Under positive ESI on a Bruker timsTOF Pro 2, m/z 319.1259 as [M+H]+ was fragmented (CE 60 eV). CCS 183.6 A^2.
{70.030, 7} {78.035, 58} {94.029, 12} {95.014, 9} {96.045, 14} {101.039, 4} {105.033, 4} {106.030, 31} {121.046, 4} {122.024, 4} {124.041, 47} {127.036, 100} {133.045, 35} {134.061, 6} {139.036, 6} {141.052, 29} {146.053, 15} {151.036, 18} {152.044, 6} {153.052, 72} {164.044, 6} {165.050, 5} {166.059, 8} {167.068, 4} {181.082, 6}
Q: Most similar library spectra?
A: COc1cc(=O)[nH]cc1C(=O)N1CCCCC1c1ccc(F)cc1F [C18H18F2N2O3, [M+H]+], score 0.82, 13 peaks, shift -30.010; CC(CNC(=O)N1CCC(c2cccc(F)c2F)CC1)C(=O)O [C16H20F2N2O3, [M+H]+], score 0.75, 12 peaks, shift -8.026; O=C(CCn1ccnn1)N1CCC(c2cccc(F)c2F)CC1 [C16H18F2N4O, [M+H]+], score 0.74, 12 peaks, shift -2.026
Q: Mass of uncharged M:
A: 318.1180
Q: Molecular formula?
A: C17H16F2N2O2
Q: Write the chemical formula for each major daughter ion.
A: 153.052 C9H7F2+; 141.052 C8H7F2+; 133.045 C9H6F+; 127.036 C7H5F2+; 124.041 C6H6NO2+
Q: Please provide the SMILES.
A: C1(c2ccc(F)c(F)c2)CCN(C(=O)c2ccc(O)nc2)CC1
